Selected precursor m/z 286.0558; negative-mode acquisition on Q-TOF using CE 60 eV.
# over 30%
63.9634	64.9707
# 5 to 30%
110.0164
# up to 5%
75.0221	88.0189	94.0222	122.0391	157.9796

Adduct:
[M-H]-
Formulas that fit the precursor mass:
C12H14FNO4S (+1.1 ppm), C10H16F3NOS2 (+1.9 ppm), C8H13N7OS2 (+2.7 ppm), C9H16Cl2FN3O2 (+9.5 ppm), C10H13F4NO2S (+9.6 ppm); 37 CHNOPSFCl formulas within 10 ppm
What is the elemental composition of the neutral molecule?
C12H14FNO4S
Formula, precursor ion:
C12H13FNO4S-
Annotated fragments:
64.9707 HO2S-; 63.9634 O2S-
Detected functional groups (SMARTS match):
carboxylic acid; sulfonamide; benzene ring; aryl fluoride
Structure, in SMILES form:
C=CCN(CC)S(=O)(=O)c1cc(F)cc(C(=O)O)c1
